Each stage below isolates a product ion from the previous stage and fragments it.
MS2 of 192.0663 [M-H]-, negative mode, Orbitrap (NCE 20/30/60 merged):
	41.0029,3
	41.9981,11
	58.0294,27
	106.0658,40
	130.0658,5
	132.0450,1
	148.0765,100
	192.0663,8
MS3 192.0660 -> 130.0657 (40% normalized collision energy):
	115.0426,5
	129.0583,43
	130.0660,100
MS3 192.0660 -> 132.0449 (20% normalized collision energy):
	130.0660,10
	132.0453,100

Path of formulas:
C10H10NO3- -(CH2O3)-> C9H8N-
C10H10NO3- -(C2H4O2)-> C8H6NO-
1. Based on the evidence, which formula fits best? C10H11NO3
2. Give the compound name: 3-ACETAMIDO-2-METHYLBENZOIC ACID
3. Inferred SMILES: CC(=O)Nc1cccc(C(=O)O)c1C
